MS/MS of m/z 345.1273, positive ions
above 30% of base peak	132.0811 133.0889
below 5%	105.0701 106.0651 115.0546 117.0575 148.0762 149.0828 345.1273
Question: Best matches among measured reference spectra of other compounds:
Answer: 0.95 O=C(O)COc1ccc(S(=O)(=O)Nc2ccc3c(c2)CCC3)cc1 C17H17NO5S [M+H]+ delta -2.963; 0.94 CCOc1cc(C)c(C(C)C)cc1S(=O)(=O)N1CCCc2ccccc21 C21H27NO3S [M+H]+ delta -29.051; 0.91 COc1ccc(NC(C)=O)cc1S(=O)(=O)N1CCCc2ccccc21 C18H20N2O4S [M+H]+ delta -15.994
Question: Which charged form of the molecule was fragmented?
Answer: [M+H]+
Question: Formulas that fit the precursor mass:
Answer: C8H16ClF3N10 (+0.1 ppm), C18H20N2O3S (+1.6 ppm), C14H19F2N4O2P (-3.9 ppm), C12H23Cl2FN4O2 (+5.3 ppm), C11H17FN8O2S (+6.1 ppm); 82 CHNOPSFCl formulas within 10 ppm
Question: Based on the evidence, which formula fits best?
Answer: C18H20N2O3S
Question: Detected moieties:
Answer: amide, aniline nitrogen, sulfonamide, benzene ring
Question: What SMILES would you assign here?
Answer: CC(=O)Nc1cc(S(=O)(=O)Nc2ccc3c(c2)CCC3)ccc1C
Question: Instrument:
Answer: Bruker timsTOF Pro 2
Question: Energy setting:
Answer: stepped 20/40/60 eV
Question: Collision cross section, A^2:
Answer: 171.8
